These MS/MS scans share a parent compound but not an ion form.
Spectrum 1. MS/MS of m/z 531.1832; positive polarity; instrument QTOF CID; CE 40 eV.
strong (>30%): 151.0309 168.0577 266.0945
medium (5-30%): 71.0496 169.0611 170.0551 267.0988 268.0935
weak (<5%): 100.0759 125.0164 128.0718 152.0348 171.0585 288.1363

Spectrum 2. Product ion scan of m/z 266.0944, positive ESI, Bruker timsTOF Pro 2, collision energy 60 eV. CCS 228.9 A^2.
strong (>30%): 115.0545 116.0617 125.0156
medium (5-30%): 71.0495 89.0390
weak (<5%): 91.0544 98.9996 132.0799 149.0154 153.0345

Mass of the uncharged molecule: 265.0880 from 531.1832 as [2M+H]+; 265.0871 from 266.0944 as [M+H]+.
FORMULA	C14H16ClNO2
FRAGMENTS	from the [2M+H]+ precursor, 266.0945 C14H17ClNO2+; 168.0577 C9H11ClN+; 151.0309 C9H8Cl+; 125.0164 C7H6Cl+; 71.0496 C4H7O+
SMILES	O=C(NC1CC1c1cccc(Cl)c1)C1CCCO1
